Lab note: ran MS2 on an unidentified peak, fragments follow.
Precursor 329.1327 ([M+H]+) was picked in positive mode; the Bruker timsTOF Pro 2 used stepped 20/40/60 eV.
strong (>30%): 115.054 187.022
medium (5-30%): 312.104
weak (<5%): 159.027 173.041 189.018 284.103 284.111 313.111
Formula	C18H20N2O2S
Smiles	NC(=O)CN(C(=O)c1cc(-c2ccccc2)cs1)C1CCCC1
